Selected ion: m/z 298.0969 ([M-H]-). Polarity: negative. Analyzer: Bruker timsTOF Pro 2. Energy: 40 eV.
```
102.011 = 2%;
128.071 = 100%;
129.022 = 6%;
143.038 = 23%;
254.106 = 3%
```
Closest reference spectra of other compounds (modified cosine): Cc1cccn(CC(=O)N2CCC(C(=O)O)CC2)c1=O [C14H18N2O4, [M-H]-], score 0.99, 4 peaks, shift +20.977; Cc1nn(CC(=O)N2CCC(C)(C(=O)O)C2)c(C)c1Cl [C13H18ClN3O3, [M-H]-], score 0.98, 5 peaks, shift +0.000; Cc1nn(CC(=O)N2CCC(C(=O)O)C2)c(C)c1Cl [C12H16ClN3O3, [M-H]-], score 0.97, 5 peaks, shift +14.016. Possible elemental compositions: C13H18ClN3O3 (+1.7 ppm), C10H19ClFN3O4 (-2.1 ppm), C11H15ClFN7 (-6.6 ppm), C14H21NO2S2 (+9.4 ppm); 34 CHNOPSFCl formulas within 10 ppm. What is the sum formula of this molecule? C13H18ClN3O3. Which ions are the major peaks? 143.038 C6H8ClN2-; 129.022 C5H6ClN2-; 128.071 C6H10NO2-. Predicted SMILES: Cc1nn(CC(=O)N2CCCC(C(=O)O)C2)c(C)c1Cl.
